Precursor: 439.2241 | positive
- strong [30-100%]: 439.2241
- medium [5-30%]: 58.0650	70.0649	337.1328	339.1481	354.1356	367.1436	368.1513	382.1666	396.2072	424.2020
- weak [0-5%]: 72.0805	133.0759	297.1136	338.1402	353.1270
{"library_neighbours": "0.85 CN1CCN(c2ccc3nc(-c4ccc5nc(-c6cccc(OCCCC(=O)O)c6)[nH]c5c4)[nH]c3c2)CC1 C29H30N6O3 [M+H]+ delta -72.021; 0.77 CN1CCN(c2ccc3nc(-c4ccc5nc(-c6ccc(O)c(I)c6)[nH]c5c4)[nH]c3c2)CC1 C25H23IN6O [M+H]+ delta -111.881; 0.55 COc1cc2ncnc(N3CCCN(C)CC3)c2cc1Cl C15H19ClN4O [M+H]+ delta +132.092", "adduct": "[M+H]+", "candidate_formulas": "C26H26N6O (0.0 ppm), C15H31FN8O4S (-1.1 ppm), C11H33ClFN10O3P (+4.8 ppm); 68 CHNOPSFCl formulas within 5 ppm", "formula": "C26H26N6O", "fragments": "424.2020 C25H24N6O+; 382.1666 C23H20N5O+; 354.1356 C21H16N5O+; 70.0649 C4H8N+; 58.0650 C3H8N+", "smiles": "COc1ccc(-c2nc3ccc(-c4nc5ccc(N6CCN(C)CC6)cc5[nH]4)cc3[nH]2)cc1", "instrument": "Orbitrap ID-X, MSn scans merged into one pseudo-MS2", "collision_energy": "stepped or merged NCE 20/40/60"}
